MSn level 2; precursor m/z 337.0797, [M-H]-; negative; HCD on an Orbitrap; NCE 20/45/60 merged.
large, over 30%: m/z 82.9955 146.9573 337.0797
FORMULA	C14H18N4O2S2
FRAGMENTS	82.9955 C4H3S-
SMILES	n1c(N2CCCC2)nc(C)c(NS(=O)(=O)c2cccs2)c1C
